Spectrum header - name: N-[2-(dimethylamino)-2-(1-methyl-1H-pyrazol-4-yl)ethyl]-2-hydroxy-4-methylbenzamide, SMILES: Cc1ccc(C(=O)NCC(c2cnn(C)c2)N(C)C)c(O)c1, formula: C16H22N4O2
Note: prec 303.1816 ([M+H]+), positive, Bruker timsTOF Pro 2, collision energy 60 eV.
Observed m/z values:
dominant, over 30%	77.0384,79.0533,107.0496,135.0447
intermediate, 5 to 30%	124.0849
minor, up to 5%	83.0597,95.0602,109.0398,109.0639
